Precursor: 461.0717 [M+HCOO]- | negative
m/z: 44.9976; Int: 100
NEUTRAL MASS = 416.0736
FORMULA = C20H21BrN2O3
RDBE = 11
GROUPS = ketone, alcohol, benzene ring, pyrazole, aryl bromide
SMILES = CC(=O)c1c(C)nn(CC(O)COc2ccc3cc(Br)ccc3c2)c1C
INSTRUMENT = Orbitrap ID-X
COLLISION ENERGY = NCE 60
